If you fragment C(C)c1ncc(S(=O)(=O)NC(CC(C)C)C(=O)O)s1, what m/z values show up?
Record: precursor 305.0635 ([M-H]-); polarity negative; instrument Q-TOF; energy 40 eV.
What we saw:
m/z & int % & Annotation \\
77.9660 & 40 & NO2S- \\
112.0224 & 100 & C5H6NS- \\
190.9959 & 87 & C5H7N2O2S2- \\
